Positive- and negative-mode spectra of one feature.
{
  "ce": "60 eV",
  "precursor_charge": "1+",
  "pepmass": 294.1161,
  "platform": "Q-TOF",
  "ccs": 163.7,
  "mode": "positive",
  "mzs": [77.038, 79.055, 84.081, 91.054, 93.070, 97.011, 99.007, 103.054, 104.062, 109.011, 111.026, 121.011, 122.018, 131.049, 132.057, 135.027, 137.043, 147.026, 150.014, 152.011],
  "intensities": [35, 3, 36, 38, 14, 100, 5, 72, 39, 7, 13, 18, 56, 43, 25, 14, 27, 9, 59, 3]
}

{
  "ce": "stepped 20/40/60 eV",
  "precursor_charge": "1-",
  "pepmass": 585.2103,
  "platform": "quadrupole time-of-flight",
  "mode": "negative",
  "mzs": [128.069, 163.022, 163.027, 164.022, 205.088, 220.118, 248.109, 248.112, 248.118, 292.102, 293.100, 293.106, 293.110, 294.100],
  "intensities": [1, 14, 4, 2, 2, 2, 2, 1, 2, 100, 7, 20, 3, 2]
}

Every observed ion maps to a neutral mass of 293.1088 from 294.1161 as [M+H]+, 293.1088 from 585.2103 as [2M-H]-.
formula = C15H19NO3S
fragments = from the [2M-H]- precursor, 292.102 C15H18NO3S-, 163.022 C9H7OS-
name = 1-[2-(3-methylthiophen-2-yl)cyclopropanecarbonyl]piperidine-2-carboxylic acid
smiles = Cc1ccsc1C1CC1C(=O)N1CCCCC1C(=O)O
